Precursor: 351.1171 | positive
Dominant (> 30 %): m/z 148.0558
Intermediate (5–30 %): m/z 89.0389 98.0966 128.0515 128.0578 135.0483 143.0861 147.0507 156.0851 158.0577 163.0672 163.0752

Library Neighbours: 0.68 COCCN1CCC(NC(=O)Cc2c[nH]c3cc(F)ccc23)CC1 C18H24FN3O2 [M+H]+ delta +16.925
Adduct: [M+H]+
Candidate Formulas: C17H19FN2O3S (-0.6 ppm), C13H18F3N4O2P (-6.1 ppm), C17H20Cl2N4 (+9.5 ppm); 103 CHNOPSFCl formulas within 10 ppm
Formula: C17H19FN2O3S
Fragments: 148.0558 C9H7FN+, 143.0861 C11H11+, 98.0966 C6H12N+, 89.0389 C7H5+
Smiles: o1nc(CS(=O)(=O)N2CC3(CCCC3)c3cccc(F)c32)cc1C
Instrument: Bruker timsTOF Pro 2
Collision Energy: 60 eV
Ccs: 187.6
